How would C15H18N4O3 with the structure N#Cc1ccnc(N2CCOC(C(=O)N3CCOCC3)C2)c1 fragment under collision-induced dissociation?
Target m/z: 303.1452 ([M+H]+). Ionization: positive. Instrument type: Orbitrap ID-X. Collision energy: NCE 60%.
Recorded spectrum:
strong (>30%): 132.055 [C7H6N3+] 188.082 [C10H10N3O+] 160.087 [C9H10N3+]
medium (5-30%): 170.071 [C10H8N3+] 146.071 [C8H8N3+] 144.055 [C8H6N3+] 121.039 [C6H5N2O+] 68.049 [C4H6N+] 158.071 [C9H8N3+] 88.075 [C4H10NO+] 119.060 [C7H7N2+] 159.079 [C9H9N3+]
